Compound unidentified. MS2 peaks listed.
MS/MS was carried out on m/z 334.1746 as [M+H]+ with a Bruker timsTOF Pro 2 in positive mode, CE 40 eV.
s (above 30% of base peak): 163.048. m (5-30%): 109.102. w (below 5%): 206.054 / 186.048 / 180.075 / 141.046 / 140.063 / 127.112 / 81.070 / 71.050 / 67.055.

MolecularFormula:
C15H22F3N3O2
Contained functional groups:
amide, pyrazole, trifluoromethyl
Deduced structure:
CC(C)C1OCCCC1C(=O)NCc1cn(C)nc1C(F)(F)F
